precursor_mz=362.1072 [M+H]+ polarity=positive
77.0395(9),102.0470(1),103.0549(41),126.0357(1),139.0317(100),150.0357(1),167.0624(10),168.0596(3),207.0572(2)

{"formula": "C18H17ClFN3O2", "groups": "secondary amine, benzene ring, aryl fluoride, aryl chloride", "smiles": "Fc1ccc(OCc2noc(CNC(C)c3ccccc3Cl)n2)cc1", "instrument": "Bruker timsTOF Pro 2", "collision_energy": "20/40/60 eV combined", "ccs": "180.5"}
